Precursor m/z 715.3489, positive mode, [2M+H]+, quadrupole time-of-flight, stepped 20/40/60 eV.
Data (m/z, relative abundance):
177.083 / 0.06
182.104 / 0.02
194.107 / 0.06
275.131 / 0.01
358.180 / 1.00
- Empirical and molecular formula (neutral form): C17H20FN7O
- Which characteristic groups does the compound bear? amide; secondary amine; benzene ring; imidazole; aryl fluoride
- Annotated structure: Cc1nnc2n1CC(C(=O)NCCc1nc3c(F)cccc3n1C)NC2
